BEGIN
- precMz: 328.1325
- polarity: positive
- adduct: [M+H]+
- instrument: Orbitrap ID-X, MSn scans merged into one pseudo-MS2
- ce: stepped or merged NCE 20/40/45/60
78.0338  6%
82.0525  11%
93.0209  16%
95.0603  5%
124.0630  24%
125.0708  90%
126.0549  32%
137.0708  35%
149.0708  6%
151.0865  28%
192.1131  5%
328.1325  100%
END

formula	C14H21N3O4S
groups	methoxy, sulfonamide, pyridine, piperazine
smiles	COc1ccnc(N2CCN(S(=O)(=O)C3CCOC3)CC2)c1
